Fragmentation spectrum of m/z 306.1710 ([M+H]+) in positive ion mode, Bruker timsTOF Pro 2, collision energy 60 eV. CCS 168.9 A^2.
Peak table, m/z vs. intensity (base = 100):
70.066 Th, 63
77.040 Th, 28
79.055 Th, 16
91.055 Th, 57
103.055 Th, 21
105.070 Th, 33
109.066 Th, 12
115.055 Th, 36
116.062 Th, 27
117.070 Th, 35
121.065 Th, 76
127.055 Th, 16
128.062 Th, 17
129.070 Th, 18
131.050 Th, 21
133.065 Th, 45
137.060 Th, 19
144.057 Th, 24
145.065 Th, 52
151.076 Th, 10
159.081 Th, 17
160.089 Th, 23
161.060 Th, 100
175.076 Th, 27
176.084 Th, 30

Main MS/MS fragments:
161.060 C10H9O2+; 145.065 C10H9O+; 121.065 C8H9O+; 91.055 C7H7+; 70.066 C4H8N+
Peak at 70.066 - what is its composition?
C4H8N+
Chemical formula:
C17H23NO4
Calc. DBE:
7
Give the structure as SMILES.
COc1ccc(C2CCCN2C(=O)C2CCOC2)c(OC)c1
